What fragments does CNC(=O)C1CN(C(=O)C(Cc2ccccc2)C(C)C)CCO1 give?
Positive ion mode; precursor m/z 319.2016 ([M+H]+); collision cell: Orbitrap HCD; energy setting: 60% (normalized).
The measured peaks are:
STRONG (above 30% of base peak)	91.0539,105.0695
MEDIUM (5-30%)	86.0597
WEAK (below 5%)	116.0703,145.0968
